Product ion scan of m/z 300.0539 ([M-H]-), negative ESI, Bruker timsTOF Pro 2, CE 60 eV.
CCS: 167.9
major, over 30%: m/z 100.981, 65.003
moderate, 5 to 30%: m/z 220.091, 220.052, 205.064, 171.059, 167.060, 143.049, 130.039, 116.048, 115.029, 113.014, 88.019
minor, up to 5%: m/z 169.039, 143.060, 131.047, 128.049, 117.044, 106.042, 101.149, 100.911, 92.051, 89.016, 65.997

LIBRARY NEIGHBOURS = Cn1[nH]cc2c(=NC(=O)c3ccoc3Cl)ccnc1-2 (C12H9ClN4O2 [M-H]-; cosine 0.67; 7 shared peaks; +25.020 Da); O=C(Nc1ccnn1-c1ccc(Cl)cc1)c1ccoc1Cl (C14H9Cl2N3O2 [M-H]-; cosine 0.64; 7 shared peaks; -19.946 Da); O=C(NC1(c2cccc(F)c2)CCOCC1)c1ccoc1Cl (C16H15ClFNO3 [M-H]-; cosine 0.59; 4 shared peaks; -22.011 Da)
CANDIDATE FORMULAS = C15H12ClN3O2 (-2.1 ppm), C9H17Cl2N3O4 (+5.2 ppm), C11H15F4NS2 (+9.9 ppm); 48 CHNOPSFCl formulas within 10 ppm
FORMULA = C15H12ClN3O2
FRAGMENTS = 169.039 C10H5N2O-; 143.060 C9H7N2-; 106.042 C5H4N3-; 100.981 C4H2ClO-; 65.003 C4HO-
SMILES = Cc1cc(NC(=O)c2ccoc2Cl)n(-c2ccccc2)n1
